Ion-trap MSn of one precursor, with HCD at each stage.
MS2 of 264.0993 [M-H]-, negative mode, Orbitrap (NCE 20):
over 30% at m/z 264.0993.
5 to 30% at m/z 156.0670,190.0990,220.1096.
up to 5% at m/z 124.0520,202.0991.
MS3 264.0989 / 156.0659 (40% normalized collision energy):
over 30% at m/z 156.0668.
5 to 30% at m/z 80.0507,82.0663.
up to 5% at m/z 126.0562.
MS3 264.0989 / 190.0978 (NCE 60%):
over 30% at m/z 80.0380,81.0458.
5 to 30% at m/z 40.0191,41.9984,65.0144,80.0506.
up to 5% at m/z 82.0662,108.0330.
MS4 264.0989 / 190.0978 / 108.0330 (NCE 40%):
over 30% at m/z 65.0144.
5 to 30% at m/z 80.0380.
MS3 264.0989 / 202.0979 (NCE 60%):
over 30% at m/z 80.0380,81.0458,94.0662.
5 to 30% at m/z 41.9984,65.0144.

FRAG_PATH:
C12H14N3O4-, minus C5H4N2O gives C7H10NO3-
C12H14N3O4-, minus C2H2O3 gives C10H12N3O-, minus C5H8N gives C5H4N2O-
C12H14N3O4-, minus CH2O3 gives C11H12N3O-
Q: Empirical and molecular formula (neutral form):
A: C12H15N3O4
Q: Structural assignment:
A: C12(C(=O)O)COCC1CN(C(=O)c1c[nH]c(C)n1)C2
